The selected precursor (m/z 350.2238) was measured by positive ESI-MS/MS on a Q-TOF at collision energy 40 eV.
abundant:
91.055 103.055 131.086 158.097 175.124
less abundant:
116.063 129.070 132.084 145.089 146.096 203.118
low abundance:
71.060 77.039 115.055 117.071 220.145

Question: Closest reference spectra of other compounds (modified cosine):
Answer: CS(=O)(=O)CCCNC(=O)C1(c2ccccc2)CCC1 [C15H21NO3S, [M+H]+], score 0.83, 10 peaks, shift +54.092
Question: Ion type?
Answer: [M+H]+
Question: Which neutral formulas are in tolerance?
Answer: C22H27N3O (+3.2 ppm), C17H33FNO3P (-4.8 ppm), C11H27N9O4 (-5.9 ppm), C16H32ClN3O3 (+9.5 ppm); 20 CHNOPSFCl formulas within 10 ppm
Question: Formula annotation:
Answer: C22H27N3O
Question: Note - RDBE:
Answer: 11
Question: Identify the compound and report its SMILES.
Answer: NC1CN(CC(=O)NC2(c3ccccc3)CCC2)CC1c1ccccc1
